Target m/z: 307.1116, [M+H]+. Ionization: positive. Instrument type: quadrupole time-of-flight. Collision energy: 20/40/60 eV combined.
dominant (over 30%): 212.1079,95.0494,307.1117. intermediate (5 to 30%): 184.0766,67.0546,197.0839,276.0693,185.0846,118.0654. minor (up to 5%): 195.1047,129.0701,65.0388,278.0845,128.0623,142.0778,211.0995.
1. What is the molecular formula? C15H18N2O3S
2. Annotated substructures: amide, sulfonamide, benzene ring
3. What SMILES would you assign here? CNS(=O)(=O)c1ccc2c(c1)N(C(=O)C1=CCCC1)CC2
